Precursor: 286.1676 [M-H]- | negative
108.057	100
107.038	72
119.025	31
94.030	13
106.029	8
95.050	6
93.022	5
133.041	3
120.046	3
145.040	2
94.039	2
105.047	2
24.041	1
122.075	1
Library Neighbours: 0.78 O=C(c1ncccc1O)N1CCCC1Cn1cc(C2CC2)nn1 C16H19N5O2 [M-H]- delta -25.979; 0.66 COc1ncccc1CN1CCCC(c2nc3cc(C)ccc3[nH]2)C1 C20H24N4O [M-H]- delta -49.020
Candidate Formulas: C7H23ClFN9 (-0.1 ppm), C15H21N5O (+0.9 ppm), C12H22FN5O2 (-3.1 ppm), C14H26ClN3O (-5.4 ppm); 9 CHNOPSFCl formulas within 10 ppm
Formula: C15H21N5O
Fragments: 119.025 C6H3N2O-; 108.057 C5H6N3-; 107.038 C4H3N4-
Smiles: COc1ccnc(CN2CCCCC2c2n[nH]c(C)n2)c1
Name: 4-methoxy-2-{[2-(5-methyl-1H-1,2,4-triazol-3-yl)piperidin-1-yl]methyl}pyridine
Instrument: Bruker timsTOF Pro 2
Collision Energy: 60 eV
Ccs: 169.1
